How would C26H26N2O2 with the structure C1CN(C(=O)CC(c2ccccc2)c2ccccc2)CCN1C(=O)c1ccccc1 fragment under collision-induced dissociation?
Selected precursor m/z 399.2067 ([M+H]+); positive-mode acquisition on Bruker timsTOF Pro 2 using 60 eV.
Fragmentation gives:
105.0338 999 C7H5O+
167.0860 840 C13H11+
77.0388 404 C6H5+
152.0626 383
165.0704 381 C13H9+
